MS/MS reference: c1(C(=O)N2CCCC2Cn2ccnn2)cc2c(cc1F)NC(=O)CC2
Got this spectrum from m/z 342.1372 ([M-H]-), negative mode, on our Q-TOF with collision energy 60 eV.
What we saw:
  {163.0444, 1000}
  {177.0600, 734}
  {135.0490, 395}
  {134.0417, 213}
  {190.0674, 172}
  {162.0361, 152}
  {198.0559, 124}
  {144.0457, 107}
  {216.0832, 91}
  {114.0351, 90}
  {253.0974, 89}
  {68.0260, 84}
CCS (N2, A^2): 183.9
